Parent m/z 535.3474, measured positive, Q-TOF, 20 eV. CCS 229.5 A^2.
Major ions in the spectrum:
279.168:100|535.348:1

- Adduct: [2M+Na]+
- Formula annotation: C13H24N2O3
- Degree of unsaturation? 3
